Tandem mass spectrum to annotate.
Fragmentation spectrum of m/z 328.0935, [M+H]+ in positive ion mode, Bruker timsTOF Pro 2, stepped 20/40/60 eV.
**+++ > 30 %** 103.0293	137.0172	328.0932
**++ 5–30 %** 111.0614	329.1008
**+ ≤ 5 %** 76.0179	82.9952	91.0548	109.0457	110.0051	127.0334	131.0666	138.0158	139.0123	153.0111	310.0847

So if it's [M+H]+, the molecule itself is 328.0935 - 1.0073 = 327.0862 Da.
We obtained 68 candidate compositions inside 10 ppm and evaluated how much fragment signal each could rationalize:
C14H15F2N3O2S +2.8 ppm, 94%
C14H18FN3OS2 -4.0 ppm, 93%
C12H17F3NO4P +4.6 ppm, 94%
Fragments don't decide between C14H15F2N3O2S and C12H17F3NO4P here. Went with C14H15F2N3O2S (+2.8 ppm, RDBE 8).
Fragment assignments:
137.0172 C6H5N2S+, loss of C8H11F2NO2
109.0457 C4H7F2O+, loss of C10H9N3OS
All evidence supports C14H15F2N3O2S with the connectivity O=C(NCC1(O)CCC(F)(F)CC1)c1nc2cccnc2s1.
